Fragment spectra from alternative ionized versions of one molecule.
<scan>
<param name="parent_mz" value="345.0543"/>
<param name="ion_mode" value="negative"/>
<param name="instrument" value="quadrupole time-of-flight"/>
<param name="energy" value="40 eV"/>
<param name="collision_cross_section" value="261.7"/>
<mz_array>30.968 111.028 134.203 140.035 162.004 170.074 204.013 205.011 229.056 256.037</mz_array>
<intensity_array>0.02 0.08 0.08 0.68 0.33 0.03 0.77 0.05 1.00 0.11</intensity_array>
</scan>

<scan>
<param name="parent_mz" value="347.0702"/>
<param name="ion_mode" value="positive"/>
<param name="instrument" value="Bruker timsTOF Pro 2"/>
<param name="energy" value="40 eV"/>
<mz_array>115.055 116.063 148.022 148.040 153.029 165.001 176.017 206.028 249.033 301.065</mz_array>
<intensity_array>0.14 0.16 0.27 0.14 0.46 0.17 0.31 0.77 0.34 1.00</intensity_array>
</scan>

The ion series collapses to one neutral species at 346.0616 from 345.0543 as [M-H]-; 346.0629 from 347.0702 as [M+H]+.
Neutral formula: C16H14N2O5S
Which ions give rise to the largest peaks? from the [M+H]+ precursor, 301.065 C15H13N2O3S+, 249.033 C11H9N2O3S+, 206.028 C10H8NO2S+, 176.017 C9H6NOS+, 148.022 C8H6NS+
Name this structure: 2-{[2-(1,3-dioxaindan-5-yl)-1,3-thiazol-5-yl]formamido}-2-cyclopropylacetic acid
Structure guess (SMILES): O=C(NC(C(=O)O)C1CC1)c1cnc(-c2ccc3c(c2)OCO3)s1
